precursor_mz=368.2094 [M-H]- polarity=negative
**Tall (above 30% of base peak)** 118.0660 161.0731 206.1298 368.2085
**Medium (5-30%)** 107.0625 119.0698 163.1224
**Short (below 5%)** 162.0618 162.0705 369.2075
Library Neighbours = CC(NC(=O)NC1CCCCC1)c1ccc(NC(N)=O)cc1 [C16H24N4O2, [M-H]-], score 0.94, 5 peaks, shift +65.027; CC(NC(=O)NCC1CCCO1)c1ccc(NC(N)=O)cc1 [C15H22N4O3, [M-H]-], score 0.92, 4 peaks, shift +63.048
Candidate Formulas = C20H27N5O2 (+0.5 ppm), C16H32FNO7 (+1.1 ppm), C15H28ClN9 (+2.9 ppm), C18H32N3O3P (-3.9 ppm); 33 CHNOPSFCl formulas within 10 ppm
Formula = C20H27N5O2
Precursor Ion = C20H26N5O2-
Smiles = CC(NC(=O)c1cc(C2CC2)nn1C(C)(C)C)c1ccc(NC(N)=O)cc1
Name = 1-tert-butyl-N-{1-[4-(carbamoylamino)phenyl]ethyl}-3-cyclopropyl-1H-pyrazole-5-carboxamide
Instrument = Bruker timsTOF Pro 2
Collision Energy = 20/40/60 eV combined
Ccs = 210.3
